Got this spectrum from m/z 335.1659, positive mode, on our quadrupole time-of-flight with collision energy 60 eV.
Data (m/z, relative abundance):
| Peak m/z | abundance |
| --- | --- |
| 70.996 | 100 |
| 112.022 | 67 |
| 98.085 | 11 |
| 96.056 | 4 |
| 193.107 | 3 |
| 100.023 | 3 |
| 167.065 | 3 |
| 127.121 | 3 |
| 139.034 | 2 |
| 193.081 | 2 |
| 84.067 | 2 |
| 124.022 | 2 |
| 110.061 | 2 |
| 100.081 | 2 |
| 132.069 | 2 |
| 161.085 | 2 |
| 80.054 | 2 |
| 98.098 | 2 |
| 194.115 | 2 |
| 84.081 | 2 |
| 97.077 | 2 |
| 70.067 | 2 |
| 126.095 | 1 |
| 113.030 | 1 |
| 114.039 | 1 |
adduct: [M+H]+
formula: C15H22N6OS
groups: amide; tertiary amine; thiazole
smiles: Cc1nc(CN2CCCN(C(=O)C(C)n3cncn3)CC2)cs1
